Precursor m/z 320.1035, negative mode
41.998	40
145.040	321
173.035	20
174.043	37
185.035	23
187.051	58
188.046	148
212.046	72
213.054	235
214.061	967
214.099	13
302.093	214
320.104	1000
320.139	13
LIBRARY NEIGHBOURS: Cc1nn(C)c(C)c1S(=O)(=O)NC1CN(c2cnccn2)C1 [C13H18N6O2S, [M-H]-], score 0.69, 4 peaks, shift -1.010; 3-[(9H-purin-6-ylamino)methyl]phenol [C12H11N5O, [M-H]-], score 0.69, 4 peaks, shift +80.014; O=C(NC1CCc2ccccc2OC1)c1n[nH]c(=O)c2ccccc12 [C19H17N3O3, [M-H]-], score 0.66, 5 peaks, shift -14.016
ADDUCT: [M-H]-
CANDIDATE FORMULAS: C18H15N3O3 (-1.8 ppm), C9H17FN7O3P (-2.1 ppm), C11H20F4NO3P (-2.9 ppm), C18H18ClF2N (+3.7 ppm); 25 CHNOPSFCl formulas within 5 ppm
FORMULA: C18H15N3O3
SMILES: O=C(NC1COc2ccccc2C1)c1n[nH]c(=O)c2ccccc12
INSTRUMENT: Orbitrap ID-X
COLLISION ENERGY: 20% (normalized)
